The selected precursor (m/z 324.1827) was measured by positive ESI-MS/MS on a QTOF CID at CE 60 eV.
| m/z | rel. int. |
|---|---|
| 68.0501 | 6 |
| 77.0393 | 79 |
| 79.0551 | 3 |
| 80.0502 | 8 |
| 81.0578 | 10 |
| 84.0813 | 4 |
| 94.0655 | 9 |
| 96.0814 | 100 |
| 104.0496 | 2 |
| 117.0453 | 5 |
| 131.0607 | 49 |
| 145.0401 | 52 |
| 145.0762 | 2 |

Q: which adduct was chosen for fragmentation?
[M+H]+
Top-ranked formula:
C18H21N5O
Deduced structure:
c1ccc(-c2noc(CCN3CCCC(n4ccnc4)C3)n2)cc1
